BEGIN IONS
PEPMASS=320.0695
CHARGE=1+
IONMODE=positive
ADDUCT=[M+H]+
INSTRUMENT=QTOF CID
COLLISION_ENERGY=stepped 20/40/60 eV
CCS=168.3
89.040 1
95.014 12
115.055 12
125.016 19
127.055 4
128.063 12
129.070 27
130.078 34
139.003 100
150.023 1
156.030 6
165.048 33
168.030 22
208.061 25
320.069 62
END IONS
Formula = C16H14ClNO4
Smiles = o1c(C(=O)O)ccc1C(=O)N1CCCC1c1ccccc1Cl
Name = 5-[2-(2-chlorophenyl)pyrrolidine-1-carbonyl]furan-2-carboxylic acid
